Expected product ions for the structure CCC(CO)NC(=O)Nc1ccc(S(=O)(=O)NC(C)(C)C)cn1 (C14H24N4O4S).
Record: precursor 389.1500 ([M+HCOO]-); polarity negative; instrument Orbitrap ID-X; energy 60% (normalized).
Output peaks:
strong (>30%): 93.045
medium (5-30%): 108.033 156.000 228.081
weak (<5%): 77.965 120.012 135.036 172.018
